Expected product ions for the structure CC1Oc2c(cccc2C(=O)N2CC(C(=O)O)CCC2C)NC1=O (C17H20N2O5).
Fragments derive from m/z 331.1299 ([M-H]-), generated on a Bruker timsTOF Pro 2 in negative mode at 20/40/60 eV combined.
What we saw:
mzs <- c(78.036, 108.044, 134.025, 134.064, 144.045, 147.033, 162.056, 205.063, 245.093, 287.139, 331.129)
intensities <- c(3, 5, 4, 3, 6, 5, 30, 3, 3, 82, 100)
ion <- c("C5H4N-", "C6H6NO-", "C7H4NO2-", NA, "C9H6NO-", "C8H5NO2-", "C9H8NO2-", "C10H9N2O3-", "C13H13N2O3-", "C16H19N2O3-", "C17H19N2O5-")
CCS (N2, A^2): 184.4
